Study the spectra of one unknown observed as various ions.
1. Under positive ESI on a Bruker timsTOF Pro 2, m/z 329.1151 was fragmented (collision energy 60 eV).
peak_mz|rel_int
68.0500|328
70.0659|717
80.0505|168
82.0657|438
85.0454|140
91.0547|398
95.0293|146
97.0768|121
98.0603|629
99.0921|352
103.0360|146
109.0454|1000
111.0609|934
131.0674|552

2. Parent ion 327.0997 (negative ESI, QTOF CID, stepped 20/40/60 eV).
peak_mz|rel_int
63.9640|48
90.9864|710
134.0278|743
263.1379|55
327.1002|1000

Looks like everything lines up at 328.1078 from 329.1151 as [M+H]+; 328.1070 from 327.0997 as [M-H]- neutral.
Formula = C12H19F3N2O3S
Fragments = from the [M+H]+ precursor, 131.0674 C7H9F2+, 111.0609 C7H8F+, 98.0603 C5H8NO+, 82.0657 C5H8N+, 70.0659 C4H8N+
Smiles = CN1CCC(C(=O)NC2(C(F)(F)F)CCCCC2)S1(=O)=O
